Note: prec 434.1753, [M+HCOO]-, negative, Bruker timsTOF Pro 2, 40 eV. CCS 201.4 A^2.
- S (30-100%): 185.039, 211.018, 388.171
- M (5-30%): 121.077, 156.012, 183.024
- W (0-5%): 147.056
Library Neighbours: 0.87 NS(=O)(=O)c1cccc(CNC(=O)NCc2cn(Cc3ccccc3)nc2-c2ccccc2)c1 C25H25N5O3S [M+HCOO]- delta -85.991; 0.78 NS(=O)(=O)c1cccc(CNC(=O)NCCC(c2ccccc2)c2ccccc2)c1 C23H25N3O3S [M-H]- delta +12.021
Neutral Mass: 389.1773
Formula: C20H27N3O3S
Smiles: CC(C)C(CNC(=O)NCc1cccc(S(N)(=O)=O)c1)Cc1ccccc1
